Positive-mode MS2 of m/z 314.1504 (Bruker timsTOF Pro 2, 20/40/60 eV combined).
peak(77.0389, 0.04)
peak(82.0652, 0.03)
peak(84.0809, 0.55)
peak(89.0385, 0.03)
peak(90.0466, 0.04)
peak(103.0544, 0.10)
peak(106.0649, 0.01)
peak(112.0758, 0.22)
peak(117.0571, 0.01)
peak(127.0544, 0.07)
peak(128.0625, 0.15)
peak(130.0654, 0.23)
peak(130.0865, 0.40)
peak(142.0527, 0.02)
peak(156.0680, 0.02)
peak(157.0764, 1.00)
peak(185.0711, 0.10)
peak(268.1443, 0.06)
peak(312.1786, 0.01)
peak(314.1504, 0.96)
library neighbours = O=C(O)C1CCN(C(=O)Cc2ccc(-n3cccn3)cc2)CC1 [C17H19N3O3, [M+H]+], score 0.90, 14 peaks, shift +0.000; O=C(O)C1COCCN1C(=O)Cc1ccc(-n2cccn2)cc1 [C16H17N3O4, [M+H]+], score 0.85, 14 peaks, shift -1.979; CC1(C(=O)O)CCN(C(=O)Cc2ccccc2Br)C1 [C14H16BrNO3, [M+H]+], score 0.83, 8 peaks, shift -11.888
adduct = [M+H]+
formula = C17H19N3O3
fragments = 157.0764 C10H9N2+, 130.0865 C6H12NO2+, 130.0654 C9H8N+, 112.0758 C6H10NO+, 84.0809 C5H10N+
diagnostic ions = 77.0389 = phenyl
smiles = CC1(C(=O)O)CCN(C(=O)Cc2ccc(-n3cccn3)cc2)C1
